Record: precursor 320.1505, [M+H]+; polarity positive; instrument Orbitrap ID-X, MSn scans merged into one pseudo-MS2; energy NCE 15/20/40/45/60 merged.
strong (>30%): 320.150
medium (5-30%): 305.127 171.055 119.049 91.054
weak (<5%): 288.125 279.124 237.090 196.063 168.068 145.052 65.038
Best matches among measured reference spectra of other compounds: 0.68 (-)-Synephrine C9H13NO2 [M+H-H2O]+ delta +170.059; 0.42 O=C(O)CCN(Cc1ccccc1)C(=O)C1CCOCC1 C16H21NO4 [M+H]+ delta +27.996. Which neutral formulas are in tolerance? C18H17N5O (-0.3 ppm), C10H21N7O3S (+1.8 ppm), C11H23F2NO7 (-3.2 ppm), C15H23F2NO2S (+4.6 ppm); 18 CHNOPSFCl formulas within 5 ppm. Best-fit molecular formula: C18H17N5O. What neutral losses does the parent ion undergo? CH3 (a methyl radical) to 305.127. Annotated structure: COc1ccccc1-c1c(C)nn2c(-n3ccnc3)cc(C)nc12.
